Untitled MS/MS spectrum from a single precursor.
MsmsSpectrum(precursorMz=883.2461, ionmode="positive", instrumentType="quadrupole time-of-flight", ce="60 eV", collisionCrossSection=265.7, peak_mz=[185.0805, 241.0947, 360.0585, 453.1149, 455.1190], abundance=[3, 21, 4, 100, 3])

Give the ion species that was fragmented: [2M+Na]+. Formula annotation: C21H20F2N4O2S. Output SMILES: N(C(=O)CNC(C)(C)C(=O)Nc1ccccc1)c1nc(-c2ccc(F)c(F)c2)cs1.
